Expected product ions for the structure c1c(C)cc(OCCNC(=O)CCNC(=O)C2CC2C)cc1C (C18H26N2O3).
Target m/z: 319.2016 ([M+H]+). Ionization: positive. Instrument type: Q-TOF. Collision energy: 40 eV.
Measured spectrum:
83.049:1.00; 86.061:0.16; 98.061:0.36; 112.076:0.14; 115.087:0.05; 123.081:0.04; 149.097:0.13; 154.087:0.12
Collision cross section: 189.1
